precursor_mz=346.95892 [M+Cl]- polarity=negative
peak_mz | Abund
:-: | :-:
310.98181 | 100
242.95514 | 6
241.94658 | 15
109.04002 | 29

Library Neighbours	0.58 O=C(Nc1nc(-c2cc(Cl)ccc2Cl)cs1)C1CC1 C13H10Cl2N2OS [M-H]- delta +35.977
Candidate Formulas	C8H13Cl2F2O4P (-0.4 ppm), C13H10Cl2N2OS (+1.4 ppm), C13H6F2O5S (-2.8 ppm), C9H2F6N4S (-2.9 ppm), C10H6FN4O3PS (+4.1 ppm); 40 CHNOPSFCl formulas within 5 ppm
Formula	C13H10Cl2N2OS
Precursor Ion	C13H10Cl3N2OS-
Fragments	310.98181 C13H9Cl2N2OS-; 242.95514 C9H5Cl2N2S-
Groups	amide; benzene ring; thiazole; aryl chloride
Smiles	c1sc(NC(=O)C2CC2)nc1-c1ccc(Cl)c(Cl)c1
Instrument	Orbitrap ID-X
Collision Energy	NCE 20/30/60 merged
